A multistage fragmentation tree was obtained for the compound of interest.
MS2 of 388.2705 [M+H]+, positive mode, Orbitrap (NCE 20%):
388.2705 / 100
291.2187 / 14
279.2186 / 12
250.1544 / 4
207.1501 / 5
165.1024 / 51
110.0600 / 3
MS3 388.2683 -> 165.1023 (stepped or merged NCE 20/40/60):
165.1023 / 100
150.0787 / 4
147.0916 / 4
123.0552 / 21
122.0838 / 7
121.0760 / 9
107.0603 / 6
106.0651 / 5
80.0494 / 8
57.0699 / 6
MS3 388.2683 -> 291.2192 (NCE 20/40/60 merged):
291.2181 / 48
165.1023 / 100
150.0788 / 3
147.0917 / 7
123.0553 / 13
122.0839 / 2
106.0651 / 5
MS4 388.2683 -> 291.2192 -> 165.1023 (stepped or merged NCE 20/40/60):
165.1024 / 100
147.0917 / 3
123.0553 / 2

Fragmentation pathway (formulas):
C21H34N5O2+ -(C12H21N3O)-> C9H13N2O+
C21H34N5O2+ -(C5H7NO)-> C16H27N4O+ -(C7H14N2)-> C9H13N2O+
Molecular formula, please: C21H33N5O2
Give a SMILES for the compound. Cc1nc(CN2CCC(CNC(=O)c3cn(C)nc3C(C)(C)C)CC2)oc1C
